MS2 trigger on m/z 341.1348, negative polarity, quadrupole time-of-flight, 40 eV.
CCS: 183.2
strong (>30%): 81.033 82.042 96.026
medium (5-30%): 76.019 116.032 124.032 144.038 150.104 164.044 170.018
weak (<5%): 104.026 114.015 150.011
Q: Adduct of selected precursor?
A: [M-H]-
Q: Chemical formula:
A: C14H17F3N6O
Q: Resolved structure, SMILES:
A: CC(C1CC1)n1nccc1NC(=O)Nc1ccn(CC(F)(F)F)n1
